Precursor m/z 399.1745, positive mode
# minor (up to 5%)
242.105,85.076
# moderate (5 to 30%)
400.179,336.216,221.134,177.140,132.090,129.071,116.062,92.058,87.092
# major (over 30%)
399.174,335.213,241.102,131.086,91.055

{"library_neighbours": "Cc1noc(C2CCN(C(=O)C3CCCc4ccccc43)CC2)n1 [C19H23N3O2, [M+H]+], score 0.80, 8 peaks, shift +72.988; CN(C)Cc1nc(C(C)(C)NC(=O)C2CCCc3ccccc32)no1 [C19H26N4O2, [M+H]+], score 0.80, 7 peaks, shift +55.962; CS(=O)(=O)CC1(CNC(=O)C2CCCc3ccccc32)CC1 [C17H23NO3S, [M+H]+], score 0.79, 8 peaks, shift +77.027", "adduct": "[M+H]+", "neutral_mass": "398.1664", "candidate_formulas": "C22H26N2O3S (+2.0 ppm), C18H25F2N4O2P (-2.8 ppm), C19H30ClF3OS (+3.6 ppm), C13H25F2N6O4P (+7.4 ppm), C16H31O9P (-8.4 ppm); 117 CHNOPSFCl formulas within 10 ppm", "formula": "C22H26N2O3S", "fragments": "131.086 C10H11+, 129.071 C10H9+, 116.062 C9H8+, 91.055 C7H7+, 87.092 C4H11N2+, 85.076 C4H9N2+", "diagnostic_ions": "91.055 = benzyl/tropylium", "groups": "amide, sulfonamide, benzene ring, piperazine", "smiles": "O=C(Cc1ccc2c(c1)CCC2)N1CCN(S(=O)(=O)Cc2ccccc2)CC1", "instrument": "Bruker timsTOF Pro 2", "collision_energy": "20/40/60 eV combined", "ccs": "197.6"}
